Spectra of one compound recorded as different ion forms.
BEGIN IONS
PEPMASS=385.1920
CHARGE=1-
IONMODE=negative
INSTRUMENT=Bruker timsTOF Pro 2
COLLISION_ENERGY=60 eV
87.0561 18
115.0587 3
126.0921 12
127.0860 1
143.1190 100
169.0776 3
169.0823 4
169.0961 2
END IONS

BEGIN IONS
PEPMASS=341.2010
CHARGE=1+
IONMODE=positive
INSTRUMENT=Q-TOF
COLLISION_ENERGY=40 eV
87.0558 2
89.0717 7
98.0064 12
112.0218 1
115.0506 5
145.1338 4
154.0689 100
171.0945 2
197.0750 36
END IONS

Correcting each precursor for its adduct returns 340.1938 from 385.1920 as [M+HCOO]-, 340.1937 from 341.2010 as [M+H]+.
{"formula": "C16H28N4O2S", "fragments": "from the [M+H]+ precursor, 197.0750 C9H13N2OS+, 154.0689 C8H12NS+, 115.0506 C4H7N2O2+, 98.0064 C4H4NS+, 89.0717 C3H9N2O+", "smiles": "CC(NC(=O)NCc1csc(C(C)(C)C)n1)C(=O)NC(C)(C)C"}
